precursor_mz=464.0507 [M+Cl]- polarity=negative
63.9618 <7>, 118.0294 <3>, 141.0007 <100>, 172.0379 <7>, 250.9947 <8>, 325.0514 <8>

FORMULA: C20H19N3O4S2
FRAGMENTS: 250.9947 C10H7N2O2S2-; 118.0294 C7H4NO-; 63.9618 O2S-
SMILES: C(C)Oc1ccc(NC(=O)CSc2ccc(S(=O)(=O)c3ccccc3)nn2)cc1
NAME: 2-{[6-(BENZENESULFONYL)PYRIDAZIN-3-YL]SULFANYL}-N-(4-ETHOXYPHENYL)ACETAMIDE
INSTRUMENT: Orbitrap ID-X
COLLISION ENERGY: NCE 60
